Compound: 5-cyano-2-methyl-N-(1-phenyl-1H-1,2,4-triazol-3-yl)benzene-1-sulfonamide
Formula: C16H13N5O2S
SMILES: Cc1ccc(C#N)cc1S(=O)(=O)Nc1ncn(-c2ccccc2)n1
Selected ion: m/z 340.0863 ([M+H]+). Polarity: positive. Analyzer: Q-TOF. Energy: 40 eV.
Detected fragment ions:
peak_mz = 77.0386 91.0417 104.0496 105.0449 105.0576 106.0532 118.0527 133.0639 137.0175 144.0567 160.0750 171.0667 274.1085
norm. int. = 13 46 9 2 10 5 16 42 2 3 100 3 2
assignment = [C6H5+] - [C7H6N+] - - - - - [C6H5N2S+] [C8H6N3+] - - -
